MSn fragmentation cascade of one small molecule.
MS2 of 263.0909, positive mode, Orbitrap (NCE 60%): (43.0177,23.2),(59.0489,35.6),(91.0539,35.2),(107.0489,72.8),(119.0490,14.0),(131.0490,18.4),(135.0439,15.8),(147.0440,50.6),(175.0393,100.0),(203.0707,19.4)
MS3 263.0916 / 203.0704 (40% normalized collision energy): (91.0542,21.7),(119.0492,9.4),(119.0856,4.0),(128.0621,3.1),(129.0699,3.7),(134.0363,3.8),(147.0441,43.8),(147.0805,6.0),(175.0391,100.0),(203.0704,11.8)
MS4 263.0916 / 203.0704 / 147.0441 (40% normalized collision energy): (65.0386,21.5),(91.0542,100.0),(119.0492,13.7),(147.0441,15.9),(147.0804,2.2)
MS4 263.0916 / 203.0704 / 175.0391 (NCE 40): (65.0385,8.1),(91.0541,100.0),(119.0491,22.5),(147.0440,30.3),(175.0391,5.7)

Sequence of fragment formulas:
C14H15O5+, minus C2H4O2 gives C12H11O3+, minus C3H4O gives C9H7O2+
C14H15O5+, minus C2H4O2 gives C12H11O3+, minus C2H4 gives C10H7O3+
Adduct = [M+H]+
Formula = C14H14O5
Class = Pyranocoumarins
Smiles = CC1(C)Oc2ccc3ccc(=O)oc3c2C(O)C1O
Name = Khellactone
Reported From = Peucedanum japonicum, Ammi visnaga, among others
